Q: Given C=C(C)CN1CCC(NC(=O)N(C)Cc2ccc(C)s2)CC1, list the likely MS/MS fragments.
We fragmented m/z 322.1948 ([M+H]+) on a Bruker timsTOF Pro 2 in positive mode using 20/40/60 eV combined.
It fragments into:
322.1954 70 C17H28N3OS+
212.1772 4 C11H22N3O+
181.1346 100 C10H17N2O+
138.1288 17 C9H16N+
136.1131 3 C9H14N+
125.0720 13 C6H9N2O+
111.0274 65 C6H7S+
82.0665 3 C5H8N+
78.0476 2 C6H6+
77.0401 3 C6H5+
